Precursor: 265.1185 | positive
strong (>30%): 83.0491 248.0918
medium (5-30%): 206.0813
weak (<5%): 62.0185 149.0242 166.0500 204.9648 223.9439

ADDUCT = [M+H]+
FORMULA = C13H16N2O4
FRAGMENTS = 248.0918 C13H14NO4+, 206.0813 C11H12NO3+, 83.0491 C5H7O+
GROUPS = carboxylic acid, amide, benzene ring
SMILES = CC(C)(CC(N)=O)NC(=O)c1ccc(C(=O)O)cc1
INSTRUMENT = Orbitrap ID-X
COLLISION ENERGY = 15% (normalized)
